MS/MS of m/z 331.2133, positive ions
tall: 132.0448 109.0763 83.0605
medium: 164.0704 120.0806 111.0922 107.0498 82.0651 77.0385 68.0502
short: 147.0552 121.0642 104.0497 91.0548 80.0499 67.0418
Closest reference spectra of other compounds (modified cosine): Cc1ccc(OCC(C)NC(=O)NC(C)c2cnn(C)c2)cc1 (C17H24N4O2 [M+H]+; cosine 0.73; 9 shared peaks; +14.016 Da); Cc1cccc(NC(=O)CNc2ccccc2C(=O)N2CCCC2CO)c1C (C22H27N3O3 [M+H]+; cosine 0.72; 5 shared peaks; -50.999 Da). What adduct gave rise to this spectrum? [M+H]+. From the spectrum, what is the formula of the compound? C18H26N4O2. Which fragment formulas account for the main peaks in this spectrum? 164.0704 C9H10NO2+, 132.0448 C8H6NO+, 120.0806 C8H10N+, 109.0763 C6H9N2+, 83.0605 C4H7N2+. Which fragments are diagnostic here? 91.0548 = benzyl/tropylium; 77.0385 = phenyl. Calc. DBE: 8. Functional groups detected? methoxy; secondary amine; carbamate; benzene ring; pyrazole. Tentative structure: COC(=O)Nc1ccc(CNC(C)c2cnn(C(C)C)c2C)cc1. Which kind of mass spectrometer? Bruker timsTOF Pro 2. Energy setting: 60 eV. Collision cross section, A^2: 171.2.
